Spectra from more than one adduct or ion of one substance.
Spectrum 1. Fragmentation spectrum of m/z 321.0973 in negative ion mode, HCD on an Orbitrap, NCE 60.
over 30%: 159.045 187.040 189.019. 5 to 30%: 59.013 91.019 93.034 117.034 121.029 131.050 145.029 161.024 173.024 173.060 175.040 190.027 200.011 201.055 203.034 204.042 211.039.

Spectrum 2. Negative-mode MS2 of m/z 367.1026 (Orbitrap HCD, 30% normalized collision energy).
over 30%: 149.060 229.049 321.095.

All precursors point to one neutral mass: 322.1046 from 321.0973 as [M-H]-, 322.1044 from 367.1026 as [M+HCOO]-.
Formula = C16H18O7
Fragments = from the [M+HCOO]- precursor, 321.095 C16H17O7-, 229.049 C13H9O4-, 149.060 C9H9O2-
Class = Organoheterocyclic compounds > Naphthopyrans > Naphthopyranones
Smiles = CC1OC(CCO)CC2(O)C(=O)c3cccc(O)c3C(=O)C12O
Reported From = Streptomyces hebeiensis
